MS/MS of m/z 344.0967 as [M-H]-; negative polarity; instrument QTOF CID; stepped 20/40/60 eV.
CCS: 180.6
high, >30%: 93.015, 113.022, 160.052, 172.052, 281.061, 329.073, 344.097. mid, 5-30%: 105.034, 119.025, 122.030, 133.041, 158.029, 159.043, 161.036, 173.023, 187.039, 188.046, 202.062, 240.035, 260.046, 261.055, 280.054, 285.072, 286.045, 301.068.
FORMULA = C16H13F2N5O2
SMILES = COc1ccc(NC(=O)c2ccc(F)cc2F)cc1-n1nnnc1C
NAME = 2,4-difluoro-N-[4-methoxy-3-(5-methyl-1H-1,2,3,4-tetrazol-1-yl)phenyl]benzamide
